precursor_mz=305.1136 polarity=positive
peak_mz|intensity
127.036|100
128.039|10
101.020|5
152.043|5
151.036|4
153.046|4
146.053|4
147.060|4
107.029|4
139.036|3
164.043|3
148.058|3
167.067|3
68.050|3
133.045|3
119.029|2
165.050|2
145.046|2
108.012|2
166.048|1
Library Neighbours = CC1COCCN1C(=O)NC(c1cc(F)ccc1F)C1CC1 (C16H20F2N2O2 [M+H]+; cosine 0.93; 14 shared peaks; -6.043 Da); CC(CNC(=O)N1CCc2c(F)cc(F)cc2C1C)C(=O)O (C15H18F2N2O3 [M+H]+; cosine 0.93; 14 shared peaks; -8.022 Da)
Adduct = [M+H]+
Formula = C13H18F2N2O2S
Fragments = 152.043 C9H6F2+, 151.036 C9H5F2+, 147.060 C10H8F+, 146.053 C10H7F+, 139.036 C8H5F2+, 127.036 C7H5F2+, 107.029 C7H4F+
Smiles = CN(C)S(=O)(=O)N1CCCC(c2cc(F)ccc2F)C1
Name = 3-(2,5-difluorophenyl)-N,N-dimethylpiperidine-1-sulfonamide
Instrument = Bruker timsTOF Pro 2
Collision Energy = 60 eV
Ccs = 162.5
